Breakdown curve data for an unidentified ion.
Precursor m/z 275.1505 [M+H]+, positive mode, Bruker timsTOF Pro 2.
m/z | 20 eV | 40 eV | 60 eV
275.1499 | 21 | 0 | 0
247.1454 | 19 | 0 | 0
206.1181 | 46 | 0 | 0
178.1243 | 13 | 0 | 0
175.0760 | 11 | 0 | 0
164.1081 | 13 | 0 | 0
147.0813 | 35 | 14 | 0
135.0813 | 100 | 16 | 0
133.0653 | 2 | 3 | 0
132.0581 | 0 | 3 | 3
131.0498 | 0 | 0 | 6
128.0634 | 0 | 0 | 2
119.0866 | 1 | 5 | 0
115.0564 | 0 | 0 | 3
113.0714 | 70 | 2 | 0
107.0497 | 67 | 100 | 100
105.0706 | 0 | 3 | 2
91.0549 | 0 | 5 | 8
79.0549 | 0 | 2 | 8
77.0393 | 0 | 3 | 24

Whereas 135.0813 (C9H11O+) is the most intense fragment under gentle conditions, 107.0497 (C7H7O+) prevails under harsh ones.
Which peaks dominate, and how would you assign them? 206.1181 C12H16NO2+; 178.1243 C11H16NO+; 175.0760 C11H11O2+; 164.1081 C10H14NO+; 147.0813 C10H11O+; 135.0813 C9H11O+; 107.0497 C7H7O+; 77.0393 C6H5+
Chemical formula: C14H18N4O2
Assigned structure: CC(Cc1ccc(O)cc1)N(C)C(=O)Cn1ccnn1
